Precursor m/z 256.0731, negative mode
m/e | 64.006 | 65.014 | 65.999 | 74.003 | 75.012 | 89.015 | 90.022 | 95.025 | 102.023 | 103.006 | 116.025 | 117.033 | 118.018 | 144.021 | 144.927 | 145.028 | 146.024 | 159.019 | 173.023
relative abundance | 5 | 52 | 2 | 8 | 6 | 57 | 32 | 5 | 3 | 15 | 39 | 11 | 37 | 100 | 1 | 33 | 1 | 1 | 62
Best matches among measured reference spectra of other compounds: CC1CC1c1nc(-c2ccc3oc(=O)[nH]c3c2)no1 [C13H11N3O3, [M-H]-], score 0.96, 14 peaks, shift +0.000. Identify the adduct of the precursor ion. [M-H]-. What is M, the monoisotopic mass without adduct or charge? 257.0800. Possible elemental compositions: C13H11N3O3 (+1.3 ppm), C8H14F3N3OS (-2.3 ppm), C7H17Cl2N5O (-2.5 ppm), C9H15F3NO2P (+4.4 ppm); 22 CHNOPSFCl formulas within 10 ppm. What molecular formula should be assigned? C13H11N3O3. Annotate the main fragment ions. 95.025 C4H3N2O-, 90.022 C5H2N2-, 89.015 C5HN2-, 65.014 C3HN2-. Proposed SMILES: c1(=O)[nH]c2cc(-c3noc(C4CCC4)n3)ccc2o1. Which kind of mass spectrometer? Bruker timsTOF Pro 2. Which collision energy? 60 eV. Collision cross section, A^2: 164.5.
